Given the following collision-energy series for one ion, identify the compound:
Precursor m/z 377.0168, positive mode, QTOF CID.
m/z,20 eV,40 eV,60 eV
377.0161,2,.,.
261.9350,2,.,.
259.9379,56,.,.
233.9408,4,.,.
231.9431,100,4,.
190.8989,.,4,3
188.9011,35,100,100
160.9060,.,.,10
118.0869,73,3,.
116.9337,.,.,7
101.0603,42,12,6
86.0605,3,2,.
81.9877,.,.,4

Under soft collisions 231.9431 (C7H7BrNOS+) leads; under hard collisions 188.9011 (C5H2BrOS+) leads.
Ion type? [M+H]+. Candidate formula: C13H17BrN2O4S. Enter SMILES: COC(=O)CCCNC(=O)C(C)NC(=O)c1ccc(Br)s1.
